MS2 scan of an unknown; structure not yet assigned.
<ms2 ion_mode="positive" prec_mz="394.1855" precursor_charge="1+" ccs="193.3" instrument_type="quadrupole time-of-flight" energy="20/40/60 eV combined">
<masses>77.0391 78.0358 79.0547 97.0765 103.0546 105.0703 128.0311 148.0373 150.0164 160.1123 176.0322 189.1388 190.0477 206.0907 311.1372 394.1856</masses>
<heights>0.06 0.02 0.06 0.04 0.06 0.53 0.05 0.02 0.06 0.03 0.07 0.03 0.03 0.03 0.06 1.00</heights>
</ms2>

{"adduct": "[M+H]+", "precursor_ion": "C19H23F3N5O+", "diagnostic_ions": "77.0391 = phenyl", "formula": "C19H22F3N5O", "smiles": "O=C(c1nnn(C2CC2)c1C(F)(F)F)N1CCN(CCc2ccccc2)CC1"}
